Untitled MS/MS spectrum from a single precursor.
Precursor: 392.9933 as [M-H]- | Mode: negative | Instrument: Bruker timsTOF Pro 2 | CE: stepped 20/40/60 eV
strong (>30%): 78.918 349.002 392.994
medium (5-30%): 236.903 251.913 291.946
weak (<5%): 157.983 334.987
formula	C13H16BrFN2O4S
smiles	c1cc(F)c(Br)cc1S(=O)(=O)NC1CCN(CC(=O)O)CC1
name	2-[4-(3-bromo-4-fluorobenzenesulfonamido)piperidin-1-yl]acetic acid
